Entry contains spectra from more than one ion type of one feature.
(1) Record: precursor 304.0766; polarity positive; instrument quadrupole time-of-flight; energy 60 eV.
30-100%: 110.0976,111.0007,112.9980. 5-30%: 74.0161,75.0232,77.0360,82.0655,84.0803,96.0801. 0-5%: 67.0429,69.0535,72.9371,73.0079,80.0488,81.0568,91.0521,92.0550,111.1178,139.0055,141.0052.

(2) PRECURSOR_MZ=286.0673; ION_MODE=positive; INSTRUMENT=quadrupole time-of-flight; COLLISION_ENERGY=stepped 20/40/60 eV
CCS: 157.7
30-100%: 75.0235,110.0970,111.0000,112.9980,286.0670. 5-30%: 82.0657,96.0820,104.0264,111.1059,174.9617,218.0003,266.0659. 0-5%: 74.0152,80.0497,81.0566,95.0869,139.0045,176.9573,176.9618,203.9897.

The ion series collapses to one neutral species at 303.0693 from 304.0766 as [M+H]+, 303.0706 from 286.0673 as [M+H-H2O]+.
Suggest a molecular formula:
C13H18ClNO3S
Main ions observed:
from the [M+H]+ precursor, 111.0007 C6H4Cl+, 110.0976 C7H12N+, 84.0803 C5H10N+, 82.0655 C5H8N+, 75.0232 C6H3+
Structural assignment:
CC(O)C1CCCCN1S(=O)(=O)c1cccc(Cl)c1
